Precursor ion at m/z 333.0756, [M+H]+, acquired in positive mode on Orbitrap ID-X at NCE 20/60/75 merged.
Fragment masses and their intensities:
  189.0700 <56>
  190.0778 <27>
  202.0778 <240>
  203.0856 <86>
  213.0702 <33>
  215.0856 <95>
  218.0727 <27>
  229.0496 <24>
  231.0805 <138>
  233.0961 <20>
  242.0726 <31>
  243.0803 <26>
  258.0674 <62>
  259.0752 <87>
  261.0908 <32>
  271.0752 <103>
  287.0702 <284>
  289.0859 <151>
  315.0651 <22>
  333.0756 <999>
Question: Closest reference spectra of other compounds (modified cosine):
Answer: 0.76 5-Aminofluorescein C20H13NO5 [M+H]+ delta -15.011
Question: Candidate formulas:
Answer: C20H12O5 (-0.5 ppm), C10H10F2N6O5 (+0.8 ppm), C12H14ClFN4O4 (-1.3 ppm), C8H12F4N6O2S (+1.4 ppm), C21H8N4O (-4.5 ppm); 51 CHNOPSFCl formulas within 5 ppm
Question: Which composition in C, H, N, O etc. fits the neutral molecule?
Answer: C20H12O5
Question: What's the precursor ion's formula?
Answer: C20H13O5+
Question: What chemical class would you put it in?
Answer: Benzopyrans / 1-benzopyrans
Question: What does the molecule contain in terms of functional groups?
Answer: lactone; phenol; benzene ring
Question: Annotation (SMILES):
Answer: c1c(O)ccc2c1Oc1cc(O)ccc1C21OC(=O)c2ccccc21
Question: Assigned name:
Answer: fluorescein
